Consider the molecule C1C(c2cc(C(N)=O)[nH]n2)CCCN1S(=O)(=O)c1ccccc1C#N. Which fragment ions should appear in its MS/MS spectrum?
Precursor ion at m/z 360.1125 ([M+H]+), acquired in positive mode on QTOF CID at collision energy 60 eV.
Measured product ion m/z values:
major, >30% | 68.050 77.039 80.050 82.065 83.073 94.053 95.060 102.034 107.048 109.076 119.061 120.056 120.069 121.064 121.077 131.061 148.088
moderate, 5-30% | 91.054 92.050 105.045
CCS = 176.3
